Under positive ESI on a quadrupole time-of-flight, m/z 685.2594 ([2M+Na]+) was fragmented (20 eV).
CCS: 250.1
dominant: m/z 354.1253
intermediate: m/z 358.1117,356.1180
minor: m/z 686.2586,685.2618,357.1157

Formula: C17H21N3O2S
